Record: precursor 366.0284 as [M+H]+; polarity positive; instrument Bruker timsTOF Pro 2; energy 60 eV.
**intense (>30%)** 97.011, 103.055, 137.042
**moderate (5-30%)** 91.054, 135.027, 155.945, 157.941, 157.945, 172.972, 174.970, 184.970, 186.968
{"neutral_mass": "365.0197", "formula": "C15H16BrN3OS", "groups": "amide; tertiary amine; pyridine; pyrrolidine; thiophene; aryl bromide", "smiles": "O=C(CN1CCCC1c1cccs1)Nc1ccc(Br)cn1", "name": "N-(5-bromopyridin-2-yl)-2-[2-(thiophen-2-yl)pyrrolidin-1-yl]acetamide"}
